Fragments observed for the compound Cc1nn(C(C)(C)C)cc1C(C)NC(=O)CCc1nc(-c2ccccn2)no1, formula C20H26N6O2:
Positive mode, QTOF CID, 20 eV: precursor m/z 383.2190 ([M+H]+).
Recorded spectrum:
	m/z=109.0764, abundance=30, assignment=C6H9N2+
	m/z=139.1237, abundance=5, assignment=C8H15N2+
	m/z=165.1393, abundance=100, assignment=C10H17N2+
	m/z=219.0882, abundance=13, assignment=C10H11N4O2+
	m/z=245.1037, abundance=10, assignment=C12H13N4O2+
	m/z=327.1560, abundance=6, assignment=C16H19N6O2+
	m/z=383.2193, abundance=7, assignment=C20H27N6O2+
